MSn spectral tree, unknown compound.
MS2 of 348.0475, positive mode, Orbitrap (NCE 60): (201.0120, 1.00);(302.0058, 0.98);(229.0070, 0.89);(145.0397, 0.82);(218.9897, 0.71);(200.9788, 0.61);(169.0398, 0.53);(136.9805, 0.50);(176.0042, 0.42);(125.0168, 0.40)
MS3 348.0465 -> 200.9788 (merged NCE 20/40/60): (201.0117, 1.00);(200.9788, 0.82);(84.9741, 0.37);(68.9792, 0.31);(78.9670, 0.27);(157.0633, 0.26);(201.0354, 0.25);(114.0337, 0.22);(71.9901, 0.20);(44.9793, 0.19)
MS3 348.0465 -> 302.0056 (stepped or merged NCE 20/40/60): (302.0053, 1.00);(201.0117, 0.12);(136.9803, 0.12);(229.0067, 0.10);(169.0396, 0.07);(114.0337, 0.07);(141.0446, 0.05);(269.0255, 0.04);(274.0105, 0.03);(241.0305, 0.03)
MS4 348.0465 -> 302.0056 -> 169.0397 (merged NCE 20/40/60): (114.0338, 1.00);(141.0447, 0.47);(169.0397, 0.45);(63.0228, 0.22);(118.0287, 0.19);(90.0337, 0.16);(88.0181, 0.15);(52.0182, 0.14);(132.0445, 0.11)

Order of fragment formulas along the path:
C15H14N3O3S2+ -(C9H9NO)-> C6H5N2O2S2+
C15H14N3O3S2+ -(C2H6O)-> C13H8N3O2S2+
What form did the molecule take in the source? [M+H]+
Predicted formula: C15H13N3O3S2
Identify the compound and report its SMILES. CCOC(=O)c1cnc(SC)nc1Sc1nc2ccccc2o1
